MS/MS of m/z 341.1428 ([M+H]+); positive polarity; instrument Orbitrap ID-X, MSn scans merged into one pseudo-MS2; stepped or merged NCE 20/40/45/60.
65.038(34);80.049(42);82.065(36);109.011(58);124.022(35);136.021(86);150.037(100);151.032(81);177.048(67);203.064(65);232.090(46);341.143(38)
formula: C18H20N4OS
fragments: 177.048 C9H9N2S+, 151.032 C7H7N2S+, 136.021 C7H6NS+
smiles: c1ccc2sc(N3CCN(Cc4cc(C5CC5)on4)CC3)nc2c1
